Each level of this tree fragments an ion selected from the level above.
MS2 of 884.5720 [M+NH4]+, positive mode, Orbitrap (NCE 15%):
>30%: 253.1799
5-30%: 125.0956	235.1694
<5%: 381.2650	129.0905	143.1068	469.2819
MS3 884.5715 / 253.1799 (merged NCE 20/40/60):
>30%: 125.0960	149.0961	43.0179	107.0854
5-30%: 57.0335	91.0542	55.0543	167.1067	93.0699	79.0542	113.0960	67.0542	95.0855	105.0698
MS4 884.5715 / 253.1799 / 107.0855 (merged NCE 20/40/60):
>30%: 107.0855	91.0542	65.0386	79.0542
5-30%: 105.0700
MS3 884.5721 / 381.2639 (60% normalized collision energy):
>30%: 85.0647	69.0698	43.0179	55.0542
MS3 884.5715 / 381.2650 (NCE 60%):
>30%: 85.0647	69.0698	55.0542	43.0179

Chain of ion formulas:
C47H82NO14+, minus C32H57NO11 gives C15H25O3+
C47H82NO14+, minus C25H45NO9 gives C22H37O5+
C47H82NO14+, minus C25H45NO9 gives C22H37O5+
Formula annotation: C47H78O14
Output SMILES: COC1CCC(OC2CC(C3(C)CCC4(CC(O)C(C)C(C(C)C=C(C)C(=O)C(C)CC(C)C(=O)O)O4)O3)OC3(OC(C4OC(O)(CO)C(C)CC4C)CC3C)C2C)OC1C
Known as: Dianemycin
Organism(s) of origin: Streptomyces bingchenggensis, Streptomyces nanchangensis, among others
